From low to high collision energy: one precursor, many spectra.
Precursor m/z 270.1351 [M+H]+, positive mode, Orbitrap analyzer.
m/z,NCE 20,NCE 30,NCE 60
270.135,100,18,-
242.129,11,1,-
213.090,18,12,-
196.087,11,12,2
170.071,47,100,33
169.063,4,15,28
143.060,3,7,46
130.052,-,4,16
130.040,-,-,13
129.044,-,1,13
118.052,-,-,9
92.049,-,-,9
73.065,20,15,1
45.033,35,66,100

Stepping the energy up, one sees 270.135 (C14H16N5O+) lose its lead to 45.033 (C2H5O+).
- Annotated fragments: 130.052 C8H6N2+, 129.044 C8H5N2+, 73.065 C4H9O+, 45.033 C2H5O+
- Write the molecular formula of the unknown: C14H15N5O
- Structure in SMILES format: CCOCCn1cc(-c2cnc3ccccc3n2)nn1
